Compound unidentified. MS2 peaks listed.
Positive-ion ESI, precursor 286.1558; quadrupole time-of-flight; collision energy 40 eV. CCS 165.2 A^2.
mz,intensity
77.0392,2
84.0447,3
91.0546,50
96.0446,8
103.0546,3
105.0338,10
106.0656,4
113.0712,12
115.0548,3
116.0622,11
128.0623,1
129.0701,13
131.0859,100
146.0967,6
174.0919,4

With [M+H]+ as the ion type, we get M = 286.1558 - 1.0073 = 285.1485.
Mass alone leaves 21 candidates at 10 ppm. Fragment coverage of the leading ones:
C13H20FN3O3 -1.2 ppm, 91%
C16H19N3O2 +2.8 ppm, 100%
C9H16FN9O +8.2 ppm, 100%
C13H23N3O2S -9.0 ppm, 91%
Parsimony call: C16H19N3O2 (+2.8 ppm, RDBE 9) beats C9H16FN9O, which covers the fragments equally but needs more heteroatom kinds.
The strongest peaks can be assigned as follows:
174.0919 C11H12NO+, loss of C5H8N2O
146.0967 C10H12N+, loss of C6H8N2O2
131.0859 C10H11+, loss of C6H9N3O2
129.0701 C10H9+, loss of C6H11N3O2
116.0622 C9H8+, loss of C7H12N3O2
113.0712 C5H9N2O+, loss of C11H11NO
106.0656 C7H8N+, loss of C9H12N2O2
96.0446 C5H6NO+, loss of C11H14N2O
91.0546 C7H7+, loss of C9H13N3O2; benzyl/tropylium
Substructures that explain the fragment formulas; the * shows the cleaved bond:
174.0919 *C(=O)N1CCCC1c1ccccc1
146.0967 *N1CCCC1c1ccccc1
131.0859 *CCCC(*)c1ccccc1
129.0701 *CCCC(*)c1ccccc1
Candidate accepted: Cc1cc(CNC(=O)N2CCCC2c2ccccc2)no1, C16H19N3O2.
